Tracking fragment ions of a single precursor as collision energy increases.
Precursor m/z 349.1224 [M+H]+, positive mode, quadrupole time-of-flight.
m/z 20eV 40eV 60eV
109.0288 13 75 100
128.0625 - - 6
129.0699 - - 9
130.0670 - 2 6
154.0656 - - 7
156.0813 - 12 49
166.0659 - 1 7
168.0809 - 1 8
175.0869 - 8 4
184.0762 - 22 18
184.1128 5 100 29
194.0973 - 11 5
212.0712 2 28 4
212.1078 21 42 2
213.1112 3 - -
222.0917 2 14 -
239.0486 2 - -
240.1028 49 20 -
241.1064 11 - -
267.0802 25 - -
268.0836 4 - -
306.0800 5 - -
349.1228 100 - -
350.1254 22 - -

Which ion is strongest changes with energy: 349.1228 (C17H21N2O4S+) at the low end, 109.0288 (C6H5O2+) at the high end.
So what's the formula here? C17H20N2O4S. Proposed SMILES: Cc1occc1C(=O)N1CCCc2ccc(S(=O)(=O)N(C)C)cc21.
